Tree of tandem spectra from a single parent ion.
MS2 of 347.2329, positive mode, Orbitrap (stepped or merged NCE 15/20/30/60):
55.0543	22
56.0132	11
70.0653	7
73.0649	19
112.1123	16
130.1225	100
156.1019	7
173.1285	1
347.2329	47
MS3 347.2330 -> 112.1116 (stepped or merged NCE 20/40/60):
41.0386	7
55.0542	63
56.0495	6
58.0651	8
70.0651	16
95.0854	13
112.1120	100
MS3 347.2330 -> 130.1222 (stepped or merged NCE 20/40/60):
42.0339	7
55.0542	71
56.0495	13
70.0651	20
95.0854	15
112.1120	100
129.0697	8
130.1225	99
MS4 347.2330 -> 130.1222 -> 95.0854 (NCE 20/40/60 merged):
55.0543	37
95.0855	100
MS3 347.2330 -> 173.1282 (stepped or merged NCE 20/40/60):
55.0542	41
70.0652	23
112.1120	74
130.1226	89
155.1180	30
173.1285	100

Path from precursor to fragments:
C20H31N2O3+ -(C13H17NO3)-> C7H14N+
C20H31N2O3+ -(C13H15NO2)-> C7H16NO+ -(H5NO)-> C7H11+
C20H31N2O3+ -(C12H14O)-> C8H17N2O2+
Adduct: [M+H]+
Formula: C20H30N2O3
Smiles: CC1CN(C(=O)NCC2(c3ccccc3)CCOCC2)CC(C)(C)O1
